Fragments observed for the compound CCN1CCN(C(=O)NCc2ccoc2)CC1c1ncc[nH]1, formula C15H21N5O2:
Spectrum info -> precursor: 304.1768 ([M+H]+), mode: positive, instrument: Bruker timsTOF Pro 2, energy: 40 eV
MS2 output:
(69.0454, 8) C3H5N2+; (81.0341, 10) C5H5O+; (83.0612, 6) C4H7N2+; (84.0688, 22) C4H8N2+; (84.0814, 19) C5H10N+; (97.0766, 14) C5H9N2+; (99.0924, 4) C5H11N2+; (111.0922, 49) C6H11N2+; (112.1000, 46) C6H12N2+; (113.1079, 100) C6H13N2+; (155.1058, 87); (164.0952, 2) C7H10N5+; (191.1185, 4); (236.1404, 3) C12H18N3O2+
